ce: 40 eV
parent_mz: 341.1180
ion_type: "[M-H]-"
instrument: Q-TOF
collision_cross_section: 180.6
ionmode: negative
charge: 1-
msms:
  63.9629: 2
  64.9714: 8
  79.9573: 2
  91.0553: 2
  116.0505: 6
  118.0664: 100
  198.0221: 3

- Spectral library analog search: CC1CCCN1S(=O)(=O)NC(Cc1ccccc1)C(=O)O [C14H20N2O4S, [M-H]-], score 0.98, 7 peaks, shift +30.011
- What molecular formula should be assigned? C15H22N2O5S
- Peak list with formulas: 118.0664 C8H8N-; 116.0505 C8H6N-; 64.9714 HO2S-
- Structure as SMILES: c1(CC(NS(=O)(=O)N2CCC(OC)CC2)C(=O)O)ccccc1
